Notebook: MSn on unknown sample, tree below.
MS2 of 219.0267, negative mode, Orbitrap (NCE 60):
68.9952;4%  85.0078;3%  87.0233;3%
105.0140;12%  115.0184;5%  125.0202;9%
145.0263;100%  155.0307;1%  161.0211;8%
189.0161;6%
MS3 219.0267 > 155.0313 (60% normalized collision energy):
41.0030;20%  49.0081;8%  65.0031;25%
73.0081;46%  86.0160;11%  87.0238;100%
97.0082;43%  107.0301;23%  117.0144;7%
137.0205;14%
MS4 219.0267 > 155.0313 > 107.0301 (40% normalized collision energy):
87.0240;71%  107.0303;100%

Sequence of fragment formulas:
C9H6F3O3- -(CHFO2)-> C8H5F2O- -(CHFO)-> C7H4F-
- Which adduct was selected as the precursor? [M-H]-
- Formula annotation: C9H7F3O3
- Annotated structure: COc1cc(C(F)(F)F)ccc1C(=O)O
- So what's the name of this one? 2-methoxy-4-(trifluoromethyl)benzoic acid
